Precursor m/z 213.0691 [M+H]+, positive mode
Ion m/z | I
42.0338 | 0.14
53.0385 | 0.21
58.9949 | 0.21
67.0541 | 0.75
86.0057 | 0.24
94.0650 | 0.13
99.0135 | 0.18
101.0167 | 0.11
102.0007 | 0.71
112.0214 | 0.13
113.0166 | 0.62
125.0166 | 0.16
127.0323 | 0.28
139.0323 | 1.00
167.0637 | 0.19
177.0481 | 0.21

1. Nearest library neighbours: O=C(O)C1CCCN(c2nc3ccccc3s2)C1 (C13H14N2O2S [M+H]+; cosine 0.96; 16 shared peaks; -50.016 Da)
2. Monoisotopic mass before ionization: 212.0619
3. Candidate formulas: C9H12N2O2S (-0.6 ppm), C7H6F2N6 (-1.8 ppm), C7H14FO4P (+2.1 ppm), C9H9F5 (-2.9 ppm); 7 CHNOPSFCl formulas within 5 ppm
4. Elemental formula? C9H12N2O2S
5. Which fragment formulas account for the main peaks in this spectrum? 139.0323 C6H7N2S+; 113.0166 C4H5N2S+; 67.0541 C5H7+
6. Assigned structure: O=C(O)C1CCCN(c2nccs2)C1
7. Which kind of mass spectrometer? Orbitrap ID-X
8. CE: 60% (normalized)
